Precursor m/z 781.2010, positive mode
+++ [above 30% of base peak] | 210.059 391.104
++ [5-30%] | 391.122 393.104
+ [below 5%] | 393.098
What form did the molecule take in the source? [2M+H]+
Chemical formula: C18H16F2N4O2S
Instrument: Bruker timsTOF Pro 2
Which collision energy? 40 eV
Collision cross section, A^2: 243.6
